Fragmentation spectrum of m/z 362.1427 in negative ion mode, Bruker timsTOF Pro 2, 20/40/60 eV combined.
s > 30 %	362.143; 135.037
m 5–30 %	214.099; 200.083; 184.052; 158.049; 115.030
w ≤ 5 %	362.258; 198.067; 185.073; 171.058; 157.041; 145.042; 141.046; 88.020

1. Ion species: [M-H]-
2. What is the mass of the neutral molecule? 363.1495
3. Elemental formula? C20H18FN5O
4. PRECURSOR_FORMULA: C20H17FN5O-
5. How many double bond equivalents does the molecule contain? 14
6. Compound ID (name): 3-fluoro-4-{4-[(4-oxo-3,4-dihydroquinazolin-2-yl)methyl]piperazin-1-yl}benzonitrile
7. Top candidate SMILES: N#Cc1ccc(N2CCN(Cc3nc4ccccc4c(=O)[nH]3)CC2)c(F)c1
